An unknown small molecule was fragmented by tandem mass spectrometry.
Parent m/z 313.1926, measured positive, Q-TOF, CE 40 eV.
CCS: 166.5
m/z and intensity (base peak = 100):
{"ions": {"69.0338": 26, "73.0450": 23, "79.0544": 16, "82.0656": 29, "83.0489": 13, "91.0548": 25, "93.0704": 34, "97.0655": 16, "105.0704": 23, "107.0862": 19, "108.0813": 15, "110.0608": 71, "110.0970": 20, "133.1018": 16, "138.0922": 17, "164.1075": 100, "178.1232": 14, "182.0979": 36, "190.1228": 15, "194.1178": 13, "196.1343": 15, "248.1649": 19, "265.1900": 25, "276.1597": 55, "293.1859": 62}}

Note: [M+H]+ assumed; M = 313.1926 - 1.0073 = 312.1853 Da.
Elemental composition C16H25FN2O3 (+1.3 ppm, RDBE 5), picked from 26 formulas within 10 ppm.
Working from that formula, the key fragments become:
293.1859 C16H25N2O3+, loss of hydrogen fluoride (FH)
276.1597 C16H22NO3+, loss of FH4N
265.1900 C15H25N2O2+, loss of CHFO
182.0979 C10H13FNO+, loss of C6H13NO2
164.1075 C10H14NO+, loss of C6H12FNO2
93.0704 C7H9+, loss of C9H17FN2O3
91.0548 C7H7+, loss of C9H19FN2O3
82.0656 C5H8N+, loss of C11H18FNO3
69.0338 C4H5O+, loss of C12H21FN2O2
Confirmed: NC(=O)C1CCOC1CC1CCN(C(=O)C2(F)CCC2)CC1 (C16H25FN2O3).
Note: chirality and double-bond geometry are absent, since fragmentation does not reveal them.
